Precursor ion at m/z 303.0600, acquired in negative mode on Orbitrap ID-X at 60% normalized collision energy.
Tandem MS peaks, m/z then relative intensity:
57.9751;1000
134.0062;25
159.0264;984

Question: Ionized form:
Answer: [M-H]-
Question: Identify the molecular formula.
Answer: C18H12N2OS
Question: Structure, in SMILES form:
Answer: O=c1c2ccccc2nc(S)n1-c1cccc2ccccc12
Question: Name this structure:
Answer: 2-mercapto-3-(1-naphthyl)quinazolin-4(3H)-one
